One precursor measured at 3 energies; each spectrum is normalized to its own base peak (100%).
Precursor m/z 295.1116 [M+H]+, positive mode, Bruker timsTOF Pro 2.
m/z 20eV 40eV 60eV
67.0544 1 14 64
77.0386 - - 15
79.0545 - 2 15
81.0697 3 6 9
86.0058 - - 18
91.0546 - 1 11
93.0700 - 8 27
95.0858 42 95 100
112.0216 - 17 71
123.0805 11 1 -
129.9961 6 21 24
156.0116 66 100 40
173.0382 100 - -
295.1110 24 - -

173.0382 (C6H9N2O2S+) dominates at low energy and 95.0858 (C7H11+) at high energy.
- Which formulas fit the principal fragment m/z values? 173.0382 C6H9N2O2S+; 156.0116 C6H6NO2S+; 129.9961 C4H4NO2S+; 123.0805 C8H11O+; 112.0216 C5H6NS+; 95.0858 C7H11+; 93.0700 C7H9+; 91.0546 C7H7+
- Anyone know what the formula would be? C14H18N2O3S
- Assigned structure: O=C(O)c1cnc(C(C)NC(=O)CC2=CCCCC2)s1
- Best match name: 2-{1-[2-(cyclohex-1-en-1-yl)acetamido]ethyl}-1,3-thiazole-5-carboxylic acid
